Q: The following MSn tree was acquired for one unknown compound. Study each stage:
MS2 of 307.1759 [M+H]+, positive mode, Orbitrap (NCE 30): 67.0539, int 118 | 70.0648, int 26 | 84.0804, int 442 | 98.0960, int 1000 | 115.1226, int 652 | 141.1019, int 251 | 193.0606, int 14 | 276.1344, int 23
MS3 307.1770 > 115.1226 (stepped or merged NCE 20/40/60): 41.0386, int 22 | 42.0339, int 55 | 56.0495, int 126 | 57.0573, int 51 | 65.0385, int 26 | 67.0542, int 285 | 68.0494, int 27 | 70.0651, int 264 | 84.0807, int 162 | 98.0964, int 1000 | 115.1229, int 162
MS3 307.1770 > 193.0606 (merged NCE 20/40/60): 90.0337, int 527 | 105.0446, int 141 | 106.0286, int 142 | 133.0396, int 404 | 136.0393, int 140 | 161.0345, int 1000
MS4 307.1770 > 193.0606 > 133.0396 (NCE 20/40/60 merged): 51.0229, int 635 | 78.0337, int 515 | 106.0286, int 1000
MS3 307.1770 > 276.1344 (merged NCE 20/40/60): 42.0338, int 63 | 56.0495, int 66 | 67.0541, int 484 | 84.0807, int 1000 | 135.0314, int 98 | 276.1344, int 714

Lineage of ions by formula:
C15H23N4O3+ -(C9H8N2O3)-> C6H15N2+
C15H23N4O3+ -(C6H14N2)-> C9H9N2O3+ -(C2H4O2)-> C7H5N2O+
C15H23N4O3+ -(CH5N)-> C14H18N3O3+
1. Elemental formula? C15H22N4O3
2. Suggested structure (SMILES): N(C(=O)OC)c1cccc(NC(=O)NCC2(NC)CCC2)c1
